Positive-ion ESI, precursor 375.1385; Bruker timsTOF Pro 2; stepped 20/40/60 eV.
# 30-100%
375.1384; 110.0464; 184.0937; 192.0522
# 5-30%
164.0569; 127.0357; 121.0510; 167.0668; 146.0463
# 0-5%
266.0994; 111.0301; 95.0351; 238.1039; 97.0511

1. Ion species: [M+H]+
2. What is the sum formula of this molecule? C17H16F2N6O2
3. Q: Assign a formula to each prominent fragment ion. 192.0522 C7H6N5O2+, 184.0937 C10H12F2N+, 110.0464 C3H4N5+
4. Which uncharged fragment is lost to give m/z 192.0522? C10H11F2N
5. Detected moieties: amide, benzene ring, pyrrolidine, aryl fluoride
6. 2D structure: O=C(CCc1nc(-c2nnc[nH]2)no1)N1CCC(c2c(F)cccc2F)C1
